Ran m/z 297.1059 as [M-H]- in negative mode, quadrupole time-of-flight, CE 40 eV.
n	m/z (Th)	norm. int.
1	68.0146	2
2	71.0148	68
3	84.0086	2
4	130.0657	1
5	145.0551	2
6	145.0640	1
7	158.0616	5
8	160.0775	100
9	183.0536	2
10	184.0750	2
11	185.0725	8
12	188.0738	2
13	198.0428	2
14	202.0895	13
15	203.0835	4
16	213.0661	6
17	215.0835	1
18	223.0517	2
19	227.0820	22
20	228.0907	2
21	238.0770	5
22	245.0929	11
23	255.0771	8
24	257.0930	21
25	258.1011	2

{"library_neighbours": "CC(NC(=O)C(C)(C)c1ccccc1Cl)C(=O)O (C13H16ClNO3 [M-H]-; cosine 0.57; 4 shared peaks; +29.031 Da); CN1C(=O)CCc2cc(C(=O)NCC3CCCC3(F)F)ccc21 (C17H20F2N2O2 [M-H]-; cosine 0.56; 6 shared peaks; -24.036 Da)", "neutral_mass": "298.1129", "candidate_formulas": "C14H16F2N2O3 (+0.9 ppm), C11H17F3N2O4 (-2.9 ppm), C8H17F2N6O2P (+4.4 ppm), C12H21F2O4P (-4.6 ppm); 38 CHNOPSFCl formulas within 10 ppm", "formula": "C14H16F2N2O3", "fragments": "257.0930 C14H13N2O3-; 245.0929 C13H13N2O3-; 238.0770 C11H11FN2O3-; 227.0820 C13H11N2O2-; 213.0661 C12H9N2O2-; 185.0725 C11H9N2O-; 158.0616 C10H8NO-; 71.0148 C3H3O2-", "smiles": "CN1C(=O)CCc2cc(C(=O)NCC(O)C(F)F)ccc21"}
